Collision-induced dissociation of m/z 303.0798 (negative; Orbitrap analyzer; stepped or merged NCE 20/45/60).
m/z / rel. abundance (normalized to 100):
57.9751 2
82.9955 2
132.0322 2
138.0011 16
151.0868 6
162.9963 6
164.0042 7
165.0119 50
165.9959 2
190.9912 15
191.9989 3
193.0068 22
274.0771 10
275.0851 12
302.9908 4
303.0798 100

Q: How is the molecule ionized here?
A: [M-H]-
Q: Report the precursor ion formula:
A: C15H15N2O3S-
Q: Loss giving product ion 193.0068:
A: C7H10O
Q: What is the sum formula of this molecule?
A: C15H16N2O3S
Q: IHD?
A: 9
Q: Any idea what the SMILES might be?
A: C1CCCCC1C(=O)Nc1nc2cc3c(cc2s1)OCO3
